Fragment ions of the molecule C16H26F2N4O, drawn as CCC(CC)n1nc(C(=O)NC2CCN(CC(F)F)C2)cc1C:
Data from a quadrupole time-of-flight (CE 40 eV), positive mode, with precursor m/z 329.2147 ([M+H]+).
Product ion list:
abundant (above 30% of base peak)	109.040 [C5H5N2O+],179.119 [C10H15N2O+]
less abundant (5-30%)	134.079 [C6H10F2N+]
low abundance (below 5%)	259.137 [C11H17F2N4O+],92.031 [C3H4F2N+],151.105 [C6H13F2N2+]
